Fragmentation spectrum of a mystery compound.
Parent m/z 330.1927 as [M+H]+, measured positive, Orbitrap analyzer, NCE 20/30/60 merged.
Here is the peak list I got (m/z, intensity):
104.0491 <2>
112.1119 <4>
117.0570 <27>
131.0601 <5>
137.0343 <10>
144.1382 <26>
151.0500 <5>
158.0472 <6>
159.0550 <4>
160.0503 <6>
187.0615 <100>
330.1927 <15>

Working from [M+H]+: M = 330.1927 - 1.0073 = 329.1854 Da.
The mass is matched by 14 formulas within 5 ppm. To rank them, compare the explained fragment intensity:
C17H23N5O2 +0.8 ppm, 100%
C12H24ClN9 +3.4 ppm, 68%
C9H25ClFN9O -0.1 ppm, 67%
For C17H23N5O2, m/z 144.1382 corresponds to C8H18NO+; C12H24ClN9 offers no such fragment.
Formula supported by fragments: C17H23N5O2, +0.8 ppm, RDBE 9.
So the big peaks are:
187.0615 C9H7N4O+, loss of C8H17NO
160.0503 C8H6N3O+, loss of C9H18N2O
159.0550 C9H7N2O+, loss of C8H17N3O
144.1382 C8H18NO+, loss of C9H6N4O
131.0601 C8H7N2+, loss of C9H17N3O2
117.0570 C8H7N+, loss of C9H17N4O2
112.1119 C7H14N+, loss of C10H10N4O2
Parts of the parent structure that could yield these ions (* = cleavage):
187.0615 *C(=O)Nc1ccc(-n2cccn2)nc1
144.1382 *N1CCC(C)(COC)CC1
112.1119 *CC1(C)CCN(*)CC1
The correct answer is 4-(methoxymethyl)-4-methyl-N-[6-(1H-pyrazol-1-yl)pyridin-3-yl]piperidine-1-carboxamide, C17H23N5O2, SMILES COCC1(C)CCN(C(=O)Nc2ccc(-n3cccn3)nc2)CC1.
